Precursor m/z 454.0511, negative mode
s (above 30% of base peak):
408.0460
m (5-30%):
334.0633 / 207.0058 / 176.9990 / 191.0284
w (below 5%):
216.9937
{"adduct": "[M+HCOO]-", "candidate_formulas": "C18H14F3N3OS2 (-0.3 ppm), C15H7N9O6 (+2.4 ppm), C11H11F3N7O5P (+4.3 ppm), C22H14Cl2FN3 (-4.8 ppm); 116 CHNOPSFCl formulas within 5 ppm", "formula": "C18H14F3N3OS2", "fragments": "408.0460 C18H13F3N3OS2-; 216.9937 C9H4F3OS-", "neutral_losses": "CH2O2 (formic acid from the adduct) to 408.0460", "smiles": "O=C(CSc1ncnc2sc3c(c12)CCC3)Nc1cccc(C(F)(F)F)c1", "name": "2-(6,7-dihydro-5H-cyclopenta[4,5]thieno[2,3-d]pyrimidin-4-ylsulfanyl)-N-[3-(trifluoromethyl)phenyl]acetamide", "instrument": "Orbitrap ID-X", "collision_energy": "NCE 20"}
